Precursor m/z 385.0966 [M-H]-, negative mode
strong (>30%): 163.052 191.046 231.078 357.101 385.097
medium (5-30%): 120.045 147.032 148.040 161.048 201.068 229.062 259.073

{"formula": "C20H19ClN2O4", "smiles": "O=C1COc2cc(C(=O)NC3(Cc4ccc(Cl)cc4)CCOC3)ccc2N1", "instrument": "Bruker timsTOF Pro 2", "collision_energy": "40 eV", "ccs": "198.3"}
